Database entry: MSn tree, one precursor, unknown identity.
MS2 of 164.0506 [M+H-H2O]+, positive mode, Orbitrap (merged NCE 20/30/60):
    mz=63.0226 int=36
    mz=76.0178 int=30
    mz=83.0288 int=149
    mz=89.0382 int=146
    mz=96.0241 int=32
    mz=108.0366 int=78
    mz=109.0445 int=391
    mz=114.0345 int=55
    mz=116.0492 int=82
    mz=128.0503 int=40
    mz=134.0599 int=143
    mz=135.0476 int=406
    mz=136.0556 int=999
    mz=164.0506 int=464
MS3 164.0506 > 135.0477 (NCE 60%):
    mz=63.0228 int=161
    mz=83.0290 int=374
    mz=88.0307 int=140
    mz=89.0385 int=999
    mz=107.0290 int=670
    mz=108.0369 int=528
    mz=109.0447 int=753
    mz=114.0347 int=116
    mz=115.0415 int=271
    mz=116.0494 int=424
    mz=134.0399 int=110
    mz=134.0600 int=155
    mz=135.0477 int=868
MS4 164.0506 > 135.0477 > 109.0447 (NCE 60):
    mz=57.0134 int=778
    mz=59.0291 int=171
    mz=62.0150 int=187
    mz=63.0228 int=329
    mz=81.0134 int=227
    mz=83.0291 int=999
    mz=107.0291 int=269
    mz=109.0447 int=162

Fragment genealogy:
C9H7FNO+ -(CHO)-> C8H6FN+ -(CN)-> C7H6F+
MolecularFormula:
C9H8FNO2
Putative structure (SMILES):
O=C(O)C1(c2ccc(F)cn2)CC1
